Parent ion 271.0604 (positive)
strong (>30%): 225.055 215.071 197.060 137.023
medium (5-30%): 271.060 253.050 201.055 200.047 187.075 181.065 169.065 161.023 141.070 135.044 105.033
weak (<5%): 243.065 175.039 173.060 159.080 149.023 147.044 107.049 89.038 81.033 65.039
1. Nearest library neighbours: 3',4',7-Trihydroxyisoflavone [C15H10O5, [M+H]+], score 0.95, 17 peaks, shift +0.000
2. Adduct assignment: [M+H]+
3. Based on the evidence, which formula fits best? C15H10O5
4. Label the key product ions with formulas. 253.050 C15H9O4+, 225.055 C14H9O3+, 161.023 C9H5O3+
5. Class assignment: Flavonoids / Flavones
6. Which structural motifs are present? phenol, benzene ring
7. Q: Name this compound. 7,3',4'-Trihydroxyflavone
8. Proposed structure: O=c1cc(-c2ccc(O)c(O)c2)oc2cc(O)ccc12
9. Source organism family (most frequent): Fabaceae
10. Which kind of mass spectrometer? Orbitrap ID-X
11. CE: NCE 45%
